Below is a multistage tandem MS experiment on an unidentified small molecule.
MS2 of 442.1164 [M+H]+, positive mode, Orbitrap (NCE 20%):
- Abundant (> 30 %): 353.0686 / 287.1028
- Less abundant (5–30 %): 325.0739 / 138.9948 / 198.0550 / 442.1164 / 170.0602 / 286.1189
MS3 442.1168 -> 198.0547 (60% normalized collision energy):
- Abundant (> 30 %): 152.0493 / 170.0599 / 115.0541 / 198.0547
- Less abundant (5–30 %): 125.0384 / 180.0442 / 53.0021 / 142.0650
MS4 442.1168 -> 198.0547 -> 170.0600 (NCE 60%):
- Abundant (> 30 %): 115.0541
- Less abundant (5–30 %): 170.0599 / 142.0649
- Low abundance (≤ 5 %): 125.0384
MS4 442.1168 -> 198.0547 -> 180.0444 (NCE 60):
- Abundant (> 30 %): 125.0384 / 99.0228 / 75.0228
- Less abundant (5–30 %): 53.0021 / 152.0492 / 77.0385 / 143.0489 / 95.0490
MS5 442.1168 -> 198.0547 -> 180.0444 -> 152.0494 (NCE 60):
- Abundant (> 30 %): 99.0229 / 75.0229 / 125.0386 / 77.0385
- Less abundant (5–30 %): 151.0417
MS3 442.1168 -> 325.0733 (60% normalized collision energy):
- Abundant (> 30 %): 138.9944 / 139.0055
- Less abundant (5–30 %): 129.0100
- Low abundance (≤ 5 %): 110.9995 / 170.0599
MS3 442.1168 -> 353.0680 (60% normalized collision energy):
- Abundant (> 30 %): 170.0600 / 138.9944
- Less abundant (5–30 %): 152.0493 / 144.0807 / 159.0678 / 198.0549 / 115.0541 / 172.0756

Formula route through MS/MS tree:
C22H21ClN3O5+ -(C10H13ClN2O3)-> C12H8NO2+ -(CO)-> C11H8NO+
C22H21ClN3O5+ -(C10H13ClN2O3)-> C12H8NO2+ -(H2O)-> C12H6NO+ -(CO)-> C11H6N+
C22H21ClN3O5+ -(C4H7NO3)-> C18H14ClN2O2+
C22H21ClN3O5+ -(C3H7NO2)-> C19H14ClN2O3+
formula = C22H20ClN3O5
smiles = O=C(NC(Cc1cc(=O)[nH]c2ccccc12)C(=O)NC(C)C(=O)O)c1ccc(Cl)cc1
